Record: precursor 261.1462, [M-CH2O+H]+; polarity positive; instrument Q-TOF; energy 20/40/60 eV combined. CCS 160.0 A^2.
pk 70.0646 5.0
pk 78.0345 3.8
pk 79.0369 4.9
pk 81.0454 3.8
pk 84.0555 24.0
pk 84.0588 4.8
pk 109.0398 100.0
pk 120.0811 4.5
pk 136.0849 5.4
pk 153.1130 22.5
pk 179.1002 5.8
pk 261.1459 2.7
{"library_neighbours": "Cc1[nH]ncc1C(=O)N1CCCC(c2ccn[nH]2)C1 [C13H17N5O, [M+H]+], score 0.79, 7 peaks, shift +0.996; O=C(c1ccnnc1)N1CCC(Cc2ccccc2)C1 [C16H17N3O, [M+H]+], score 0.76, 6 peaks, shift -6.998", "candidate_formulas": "C15H21F3O2 (+0.4 ppm), C13H18N6O2 (+1.3 ppm), C12H23ClN4O2 (-5.1 ppm); 22 CHNOPSFCl formulas within 10 ppm", "formula": "C13H18N6O2", "precursor_ion": "C12H17N6O+", "fragments": "153.1130 C7H13N4+; 109.0398 C5H5N2O+; 84.0555 C3H6N3+", "smiles": "COC1CC(c2nc(C)n[nH]2)N(C(=O)c2cn[nH]c2C)C1"}
